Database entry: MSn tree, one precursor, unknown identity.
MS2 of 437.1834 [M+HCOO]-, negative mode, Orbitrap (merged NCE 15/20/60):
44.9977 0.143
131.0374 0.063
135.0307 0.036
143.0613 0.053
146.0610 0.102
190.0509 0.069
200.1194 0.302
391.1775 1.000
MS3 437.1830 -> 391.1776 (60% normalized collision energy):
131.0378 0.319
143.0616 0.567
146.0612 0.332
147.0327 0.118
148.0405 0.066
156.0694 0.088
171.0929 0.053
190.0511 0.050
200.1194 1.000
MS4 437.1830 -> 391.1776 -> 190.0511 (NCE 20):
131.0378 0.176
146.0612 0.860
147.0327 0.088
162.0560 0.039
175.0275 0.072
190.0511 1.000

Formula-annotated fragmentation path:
C23H25N4O5- -(CH2O2)-> C22H23N4O3- -(C12H15N3)-> C10H8NO3-
Question: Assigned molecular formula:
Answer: C22H24N4O3
Question: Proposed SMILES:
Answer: c1cc(OC)cc(C(=O)NCC(=O)N2CCC(c3c[nH]c4ncccc34)CC2)c1
